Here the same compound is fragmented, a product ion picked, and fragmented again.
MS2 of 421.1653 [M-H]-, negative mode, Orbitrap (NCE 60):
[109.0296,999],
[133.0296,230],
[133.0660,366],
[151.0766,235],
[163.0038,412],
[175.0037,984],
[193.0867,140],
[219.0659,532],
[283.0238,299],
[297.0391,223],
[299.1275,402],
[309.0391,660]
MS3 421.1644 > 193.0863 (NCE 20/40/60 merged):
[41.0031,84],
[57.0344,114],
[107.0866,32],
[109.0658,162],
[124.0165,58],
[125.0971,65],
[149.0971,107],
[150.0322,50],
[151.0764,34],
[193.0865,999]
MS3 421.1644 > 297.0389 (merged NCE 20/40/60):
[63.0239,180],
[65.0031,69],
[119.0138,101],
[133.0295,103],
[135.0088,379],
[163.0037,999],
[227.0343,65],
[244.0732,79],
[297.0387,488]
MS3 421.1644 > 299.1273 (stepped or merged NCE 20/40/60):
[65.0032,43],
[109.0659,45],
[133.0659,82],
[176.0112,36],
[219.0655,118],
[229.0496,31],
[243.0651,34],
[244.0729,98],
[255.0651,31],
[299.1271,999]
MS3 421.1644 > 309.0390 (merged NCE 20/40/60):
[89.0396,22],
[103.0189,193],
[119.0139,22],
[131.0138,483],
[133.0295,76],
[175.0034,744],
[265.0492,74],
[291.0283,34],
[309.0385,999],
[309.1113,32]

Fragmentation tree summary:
C25H25O6- -(C9H16)-> C16H9O6-
C25H25O6- -(C7H6O2)-> C18H19O4-
C25H25O6- -(C8H16)-> C17H9O6-
Formula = C25H26O6
Np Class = Shikimates and Phenylpropanoids > Flavonoids > Flavones
Smiles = CC(C)=CCc1c(-c2ccc(O)cc2O)oc2c(CC=C(C)C)c(O)cc(O)c2c1=O
Name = Mulberrin
